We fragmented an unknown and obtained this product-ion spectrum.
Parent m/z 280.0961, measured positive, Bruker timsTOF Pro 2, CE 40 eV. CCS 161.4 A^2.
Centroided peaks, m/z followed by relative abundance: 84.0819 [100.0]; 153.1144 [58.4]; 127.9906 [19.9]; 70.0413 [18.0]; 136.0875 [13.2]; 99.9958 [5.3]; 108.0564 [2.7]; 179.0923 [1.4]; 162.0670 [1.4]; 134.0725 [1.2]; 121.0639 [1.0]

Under [M+H]+, neutral M equals 280.0961 - 1.0073 = 279.0888 Da.
30 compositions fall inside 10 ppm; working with C12H14ClN5O (+0.5 ppm; RDBE 8).
Breaking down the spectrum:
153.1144 C7H13N4+, loss of C5H2ClNO
136.0875 C7H10N3+, loss of C5H5ClN2O
127.9906 C5H3ClNO+, loss of C7H12N4
84.0819 C5H10N+, loss of C7H5ClN4O; tetrahydropyridinium (piperidine type)
70.0413 C2H4N3+, loss of C10H11ClN2O
In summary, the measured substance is O=C(c1cc(Cl)c[nH]1)N1CCCCC1c1nc[nH]n1, of composition C12H14ClN5O.
